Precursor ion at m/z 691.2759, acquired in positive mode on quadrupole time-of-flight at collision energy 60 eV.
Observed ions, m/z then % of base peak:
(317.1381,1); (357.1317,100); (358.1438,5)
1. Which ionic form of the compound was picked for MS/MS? [2M+Na]+
2. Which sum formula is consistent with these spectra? C19H18N4O2
3. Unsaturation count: 13
4. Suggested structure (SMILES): CC1CC(=O)Nc2ccccc2N1Cc1nc2ccccc2c(=O)[nH]1
